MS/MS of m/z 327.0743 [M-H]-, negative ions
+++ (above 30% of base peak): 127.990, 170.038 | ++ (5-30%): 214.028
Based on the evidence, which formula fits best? C14H17ClN2O5
Functional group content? carboxylic acid; amide; pyridine; morpholine; aryl chloride
Canonical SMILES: c1c(C(=O)N2CCOCC2C(=O)O)cnc(OC(C)C)c1Cl
MS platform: Bruker timsTOF Pro 2
CE: 40 eV
CCS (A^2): 246.4
